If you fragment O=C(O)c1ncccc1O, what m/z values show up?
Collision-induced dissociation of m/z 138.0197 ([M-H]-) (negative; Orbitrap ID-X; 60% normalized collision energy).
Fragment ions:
+++ 30-100%:
66.0344 94.0294
++ 5-30%:
40.0189
+ 0-5%:
41.0029
